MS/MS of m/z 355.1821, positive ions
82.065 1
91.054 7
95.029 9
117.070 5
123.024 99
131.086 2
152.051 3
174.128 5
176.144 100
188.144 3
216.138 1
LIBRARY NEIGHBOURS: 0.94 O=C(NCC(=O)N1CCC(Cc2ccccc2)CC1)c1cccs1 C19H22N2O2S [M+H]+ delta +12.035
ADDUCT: [M+H]+
NEUTRAL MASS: 354.1744
FORMULA: C21H23FN2O2
SMILES: O=C(NCC(=O)N1CCC(Cc2ccccc2)CC1)c1ccc(F)cc1
INSTRUMENT: Bruker timsTOF Pro 2
COLLISION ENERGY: 40 eV
CCS: 193.0
